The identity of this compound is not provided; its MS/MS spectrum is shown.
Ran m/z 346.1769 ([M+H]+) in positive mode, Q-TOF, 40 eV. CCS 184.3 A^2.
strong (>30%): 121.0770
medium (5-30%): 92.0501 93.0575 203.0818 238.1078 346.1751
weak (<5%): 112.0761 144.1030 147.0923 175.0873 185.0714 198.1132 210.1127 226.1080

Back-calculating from [M+H]+, 346.1769 - 1.0073 yields a neutral mass of 345.1696 Da.
There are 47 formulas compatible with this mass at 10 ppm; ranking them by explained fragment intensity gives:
C18H23N3O4 +2.2 ppm, 100%
C16H20FN7O -5.0 ppm, 100%
C12H24N7O3P +5.2 ppm, 100%
C11H20FN9O3 +6.7 ppm, 100%
Rather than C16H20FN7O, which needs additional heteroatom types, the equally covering C18H23N3O4 is selected (+2.2 ppm, RDBE 9).
Explained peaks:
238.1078 C12H16NO4+, loss of C6H8N2
203.0818 C11H11N2O2+, loss of C7H13NO2
121.0770 C7H9N2+, loss of C11H15NO4
93.0575 C6H7N+, loss of C12H17N2O4
92.0501 C6H6N+, loss of C12H18N2O4
Spectrum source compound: COC(=O)C1CCN(C(=O)C2CC(=O)N(Cc3ccccn3)C2)CC1, C18H23N3O4.
